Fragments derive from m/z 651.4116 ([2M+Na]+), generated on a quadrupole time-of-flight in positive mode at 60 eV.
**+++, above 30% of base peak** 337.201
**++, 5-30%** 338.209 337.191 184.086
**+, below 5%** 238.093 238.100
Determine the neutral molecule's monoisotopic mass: 314.2107
MolecularFormula: C18H26N4O
Annotate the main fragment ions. 184.086 C11H10N3+
What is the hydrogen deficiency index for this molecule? 8
Which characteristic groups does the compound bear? amide, tertiary amine, benzene ring, imidazole
Assigned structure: CC(C(=O)NCc1nc2ccccc2n1C)N1CCCCCC1
